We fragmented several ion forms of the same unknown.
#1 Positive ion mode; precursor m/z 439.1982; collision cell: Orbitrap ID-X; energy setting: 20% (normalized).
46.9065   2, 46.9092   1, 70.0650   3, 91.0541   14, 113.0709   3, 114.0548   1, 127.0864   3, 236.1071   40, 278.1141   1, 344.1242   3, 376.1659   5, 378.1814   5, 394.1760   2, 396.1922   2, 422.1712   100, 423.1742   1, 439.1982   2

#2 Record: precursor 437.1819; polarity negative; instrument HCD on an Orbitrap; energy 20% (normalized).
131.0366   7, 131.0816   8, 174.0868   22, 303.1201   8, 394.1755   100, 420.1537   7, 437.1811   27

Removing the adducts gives 438.1909 from 439.1982 as [M+H]+; 438.1892 from 437.1819 as [M-H]-.
Formula	C23H26N4O5
Fragments	from the [M+H]+ precursor, 422.1712 C23H24N3O5+; 378.1814 C22H24N3O3+; 376.1659 C22H22N3O3+; 236.1071 C16H14NO+; 91.0541 C7H7+
Smiles	NC(=O)NCCCC(NC(=O)Cn1ccc2cc(OCc3ccccc3)ccc21)C(=O)O
Name	EiM08-11065
